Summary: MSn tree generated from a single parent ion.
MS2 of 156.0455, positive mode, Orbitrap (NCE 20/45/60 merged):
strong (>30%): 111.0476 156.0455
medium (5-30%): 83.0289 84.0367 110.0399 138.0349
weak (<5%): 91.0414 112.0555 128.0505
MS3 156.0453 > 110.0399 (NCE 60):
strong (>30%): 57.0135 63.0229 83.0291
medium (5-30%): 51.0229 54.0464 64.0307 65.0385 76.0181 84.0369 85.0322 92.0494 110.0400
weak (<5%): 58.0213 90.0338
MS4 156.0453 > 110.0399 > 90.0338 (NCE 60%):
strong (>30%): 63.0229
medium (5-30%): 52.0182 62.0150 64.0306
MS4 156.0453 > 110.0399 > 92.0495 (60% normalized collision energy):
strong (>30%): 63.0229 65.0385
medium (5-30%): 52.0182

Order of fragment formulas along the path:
C7H7FNO2+ -(CH2O2)-> C6H5FN+ -(FH)-> C6H4N+
Precursor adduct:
[M+H]+
Molecular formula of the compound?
C7H6FNO2
Write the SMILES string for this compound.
O=C(O)Cc1cncc(F)c1
Proper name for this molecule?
2-(5-Fluoropyridin-3-yl)acetic acid
